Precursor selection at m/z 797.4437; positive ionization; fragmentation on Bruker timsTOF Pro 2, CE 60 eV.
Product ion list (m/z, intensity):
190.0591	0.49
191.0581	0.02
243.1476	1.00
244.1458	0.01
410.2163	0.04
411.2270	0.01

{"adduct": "[2M+Na]+", "formula": "C20H29N5O3", "groups": "alcohol, methoxy, tertiary amine, urea, benzene ring, piperidine, pyrazole", "smiles": "COCCn1ccc(NC(=O)NC2CN(Cc3ccccc3)CCC2CO)n1"}
